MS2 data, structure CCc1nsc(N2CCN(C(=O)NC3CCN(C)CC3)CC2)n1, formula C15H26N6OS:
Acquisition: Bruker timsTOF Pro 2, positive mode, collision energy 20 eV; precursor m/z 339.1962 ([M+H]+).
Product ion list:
(98.097;27) C6H12N+
(141.103;999) C7H13N2O+
(199.102;271) C8H15N4S+
(339.197;505) C15H27N6OS+
Collision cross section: 178.0
